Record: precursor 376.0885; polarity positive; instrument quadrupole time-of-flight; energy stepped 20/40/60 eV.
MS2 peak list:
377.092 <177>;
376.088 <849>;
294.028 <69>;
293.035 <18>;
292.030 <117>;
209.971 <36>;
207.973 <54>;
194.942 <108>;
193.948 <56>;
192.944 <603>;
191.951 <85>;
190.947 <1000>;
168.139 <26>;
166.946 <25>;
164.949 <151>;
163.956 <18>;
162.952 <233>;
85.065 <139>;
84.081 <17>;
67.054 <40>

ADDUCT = [M+H]+
NEUTRAL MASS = 375.0804
PRECURSOR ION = C17H21Cl2FNO3+
FRAGMENTS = 190.947 C7H2Cl2FO+, 162.952 C6H2Cl2F+, 85.065 C5H9O+
FORMULA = C17H20Cl2FNO3
RDBE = 7
GROUPS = amide; benzene ring; aryl fluoride; aryl chloride
SMILES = O=C(c1cc(F)c(Cl)cc1Cl)N(CC1CCCO1)CC1CCCO1
